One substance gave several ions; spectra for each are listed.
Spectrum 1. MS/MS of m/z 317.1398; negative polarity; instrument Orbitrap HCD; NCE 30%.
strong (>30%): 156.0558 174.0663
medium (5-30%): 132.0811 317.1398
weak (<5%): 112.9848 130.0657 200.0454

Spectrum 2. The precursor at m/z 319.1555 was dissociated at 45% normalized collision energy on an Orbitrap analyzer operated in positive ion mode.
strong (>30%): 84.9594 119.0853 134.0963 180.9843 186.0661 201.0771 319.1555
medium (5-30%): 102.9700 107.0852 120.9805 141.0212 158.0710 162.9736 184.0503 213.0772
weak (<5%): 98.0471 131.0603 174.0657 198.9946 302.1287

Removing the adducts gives 318.1471 from 317.1398 as [M-H]-; 318.1482 from 319.1555 as [M+H]+.
Anyone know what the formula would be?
C19H18N4O
Q: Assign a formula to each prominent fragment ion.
from the [M-H]- precursor, 156.0558 C9H6N3-, 132.0811 C9H10N-
State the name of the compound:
N-[(3,4-DIMETHYLPHENYL)METHYL]-6-(PYRIMIDIN-5-YL)PYRIDINE-3-CARBOXAMIDE
Give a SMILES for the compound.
Cc1ccc(CNC(=O)c2ccc(-c3cncnc3)nc2)cc1C
